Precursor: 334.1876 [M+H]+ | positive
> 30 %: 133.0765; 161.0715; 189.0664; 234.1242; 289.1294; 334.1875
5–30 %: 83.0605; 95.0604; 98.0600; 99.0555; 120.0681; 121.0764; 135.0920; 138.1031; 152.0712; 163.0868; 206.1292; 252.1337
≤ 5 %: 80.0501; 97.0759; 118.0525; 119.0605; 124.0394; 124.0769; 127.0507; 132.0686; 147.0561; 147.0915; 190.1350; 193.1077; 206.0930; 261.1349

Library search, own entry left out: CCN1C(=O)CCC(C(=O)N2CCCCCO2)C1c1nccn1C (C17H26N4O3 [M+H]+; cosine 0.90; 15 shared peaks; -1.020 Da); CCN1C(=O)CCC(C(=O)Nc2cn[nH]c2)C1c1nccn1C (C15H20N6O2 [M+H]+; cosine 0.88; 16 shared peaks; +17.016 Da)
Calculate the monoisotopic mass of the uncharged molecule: 333.1801
Which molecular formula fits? C16H23N5O3
SMILES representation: CCN1C(=O)CCC(C(=O)N2CCNC(=O)C2)C1c1nccn1C
MS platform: Bruker timsTOF Pro 2
Energy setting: 20/40/60 eV combined
Collision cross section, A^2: 173.3
